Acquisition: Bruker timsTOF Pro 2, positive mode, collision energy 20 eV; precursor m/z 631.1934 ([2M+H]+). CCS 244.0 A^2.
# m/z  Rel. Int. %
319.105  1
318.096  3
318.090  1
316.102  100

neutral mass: 315.0929
formula: C17H17NO3S
fragments: 316.102 C17H18NO3S+
